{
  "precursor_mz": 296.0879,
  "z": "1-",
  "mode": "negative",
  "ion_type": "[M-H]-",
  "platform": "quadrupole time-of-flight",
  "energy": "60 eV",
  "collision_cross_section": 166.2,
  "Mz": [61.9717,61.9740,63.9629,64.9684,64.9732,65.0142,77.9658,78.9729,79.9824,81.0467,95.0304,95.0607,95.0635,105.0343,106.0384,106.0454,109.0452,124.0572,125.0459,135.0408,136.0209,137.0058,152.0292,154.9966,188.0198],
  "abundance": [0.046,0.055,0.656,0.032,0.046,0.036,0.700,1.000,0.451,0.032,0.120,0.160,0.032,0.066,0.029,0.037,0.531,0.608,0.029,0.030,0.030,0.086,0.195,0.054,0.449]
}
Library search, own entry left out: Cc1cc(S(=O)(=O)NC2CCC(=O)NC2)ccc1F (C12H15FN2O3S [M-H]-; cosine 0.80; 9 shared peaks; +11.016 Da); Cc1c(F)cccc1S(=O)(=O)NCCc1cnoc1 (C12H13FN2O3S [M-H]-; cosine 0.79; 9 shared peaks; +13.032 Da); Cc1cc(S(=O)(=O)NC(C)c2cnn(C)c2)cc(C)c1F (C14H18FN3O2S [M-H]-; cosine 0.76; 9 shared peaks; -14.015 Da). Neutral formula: C13H16FN3O2S. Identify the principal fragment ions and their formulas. 188.0198 C7H7FNO2S-; 109.0452 C7H6F-; 95.0607 C5H7N2-; 95.0304 C6H4F-; 79.9824 H2NO2S-; 78.9729 HNO2S-; 77.9658 NO2S-; 63.9629 O2S-. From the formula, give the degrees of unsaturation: 7. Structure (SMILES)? Cc1cc(F)ccc1S(=O)(=O)NCc1cn(C)nc1C.
